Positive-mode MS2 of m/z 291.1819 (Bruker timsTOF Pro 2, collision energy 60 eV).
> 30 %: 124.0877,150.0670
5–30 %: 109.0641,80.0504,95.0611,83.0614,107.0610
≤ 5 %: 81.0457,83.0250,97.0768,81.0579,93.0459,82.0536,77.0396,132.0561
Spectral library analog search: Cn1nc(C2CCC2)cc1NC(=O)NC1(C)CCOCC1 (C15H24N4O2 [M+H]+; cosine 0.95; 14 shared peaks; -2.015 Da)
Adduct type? [M+H]+
How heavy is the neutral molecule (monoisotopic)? 290.1743
Which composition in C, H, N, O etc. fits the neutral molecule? C15H22N4O2
Q: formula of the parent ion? C15H23N4O2+
Can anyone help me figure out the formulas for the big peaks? 150.0670 C7H8N3O+; 124.0877 C6H10N3+; 109.0641 C7H9O+; 95.0611 C5H7N2+; 80.0504 C5H6N+
From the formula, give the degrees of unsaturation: 7
Compound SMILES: Cn1nc(C2CCC2)cc1NC(=O)NC1CC2CCC1O2
Compound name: 3-(3-cyclobutyl-1-methyl-1H-pyrazol-5-yl)-1-{7-oxabicyclo[2.2.1]heptan-2-yl}urea
